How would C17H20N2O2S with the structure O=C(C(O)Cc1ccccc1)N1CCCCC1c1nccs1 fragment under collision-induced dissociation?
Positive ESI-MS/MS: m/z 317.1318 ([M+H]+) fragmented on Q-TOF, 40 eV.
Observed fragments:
STRONG (>30%):
84.081; 86.006
MEDIUM (5-30%):
103.055; 121.065; 152.053
WEAK (<5%):
70.066; 98.006; 100.022; 124.022; 137.029
CCS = 167.8
